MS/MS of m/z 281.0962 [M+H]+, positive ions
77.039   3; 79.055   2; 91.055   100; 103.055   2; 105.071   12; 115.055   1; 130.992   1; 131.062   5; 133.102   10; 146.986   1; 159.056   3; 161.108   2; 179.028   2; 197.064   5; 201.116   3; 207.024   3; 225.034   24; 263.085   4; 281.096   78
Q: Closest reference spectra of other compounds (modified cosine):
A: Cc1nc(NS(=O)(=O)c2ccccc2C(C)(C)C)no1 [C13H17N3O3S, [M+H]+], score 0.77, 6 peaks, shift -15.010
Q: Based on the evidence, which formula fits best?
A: C13H16N2O3S
Q: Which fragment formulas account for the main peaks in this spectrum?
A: 263.085 C13H15N2O2S+, 225.034 C9H9N2O3S+, 207.024 C9H7N2O2S+, 197.064 C10H13O2S+, 133.102 C10H13+, 77.039 C6H5+
Q: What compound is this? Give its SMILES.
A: c1cc(NS(=O)(=O)c2ccccc2C(C)(C)C)no1
Q: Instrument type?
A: Bruker timsTOF Pro 2
Q: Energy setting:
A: 20/40/60 eV combined
Q: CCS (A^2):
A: 160.3
